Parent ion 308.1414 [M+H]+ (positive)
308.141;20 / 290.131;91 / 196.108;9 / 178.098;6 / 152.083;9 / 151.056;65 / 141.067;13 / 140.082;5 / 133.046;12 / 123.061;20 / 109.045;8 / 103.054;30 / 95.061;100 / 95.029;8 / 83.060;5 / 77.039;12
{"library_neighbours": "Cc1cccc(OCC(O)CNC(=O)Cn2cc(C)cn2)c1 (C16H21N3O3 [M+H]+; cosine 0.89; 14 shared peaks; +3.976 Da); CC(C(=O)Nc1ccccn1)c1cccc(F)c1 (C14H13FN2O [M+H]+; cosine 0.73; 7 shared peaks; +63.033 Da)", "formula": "C15H18FN3O3", "fragments": "290.131 C15H17FN3O2+; 151.056 C9H8FO+; 95.061 C5H7N2+", "diagnostic_ions": "109.045 = fluorobenzyl, 77.039 = phenyl", "smiles": "Cc1cnn(CC(=O)NCC(O)COc2ccc(F)cc2)c1", "name": "N-[3-(4-fluorophenoxy)-2-hydroxypropyl]-2-(4-methyl-1H-pyrazol-1-yl)acetamide", "instrument": "Bruker timsTOF Pro 2", "collision_energy": "stepped 20/40/60 eV", "ccs": "169.7"}
